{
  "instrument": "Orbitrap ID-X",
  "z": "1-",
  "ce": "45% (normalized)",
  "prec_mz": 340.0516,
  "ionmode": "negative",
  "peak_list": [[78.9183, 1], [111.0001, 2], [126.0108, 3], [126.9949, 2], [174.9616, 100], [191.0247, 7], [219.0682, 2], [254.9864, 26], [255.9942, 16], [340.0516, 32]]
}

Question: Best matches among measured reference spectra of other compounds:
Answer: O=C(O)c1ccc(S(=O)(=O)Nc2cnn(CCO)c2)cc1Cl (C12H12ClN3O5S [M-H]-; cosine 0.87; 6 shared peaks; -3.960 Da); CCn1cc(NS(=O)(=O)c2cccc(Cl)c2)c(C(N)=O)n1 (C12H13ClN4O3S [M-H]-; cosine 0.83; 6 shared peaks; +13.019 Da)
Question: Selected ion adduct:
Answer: [M-H]-
Question: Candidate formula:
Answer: C14H16ClN3O3S
Question: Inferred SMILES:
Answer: O=S(=O)(Nc1cnn(C2CCOCC2)c1)c1cccc(Cl)c1
